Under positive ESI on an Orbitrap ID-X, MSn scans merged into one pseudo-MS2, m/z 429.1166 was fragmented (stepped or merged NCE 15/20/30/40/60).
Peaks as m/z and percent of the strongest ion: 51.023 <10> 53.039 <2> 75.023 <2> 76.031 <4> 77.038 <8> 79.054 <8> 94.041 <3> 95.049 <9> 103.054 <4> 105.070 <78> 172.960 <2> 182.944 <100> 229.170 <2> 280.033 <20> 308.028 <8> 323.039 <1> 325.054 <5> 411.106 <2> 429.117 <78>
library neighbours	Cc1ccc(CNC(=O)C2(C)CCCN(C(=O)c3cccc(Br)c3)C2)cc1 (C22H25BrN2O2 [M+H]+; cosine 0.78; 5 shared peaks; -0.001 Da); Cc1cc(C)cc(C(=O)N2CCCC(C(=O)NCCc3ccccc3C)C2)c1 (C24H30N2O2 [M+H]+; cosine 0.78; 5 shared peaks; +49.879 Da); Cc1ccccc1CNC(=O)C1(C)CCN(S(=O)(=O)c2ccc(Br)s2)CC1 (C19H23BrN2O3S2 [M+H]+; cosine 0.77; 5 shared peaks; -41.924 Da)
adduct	[M+H]+
formula	C22H25BrN2O2
smiles	Cc1ccccc1CNC(=O)C1(C)CCCN(C(=O)c2ccccc2Br)C1
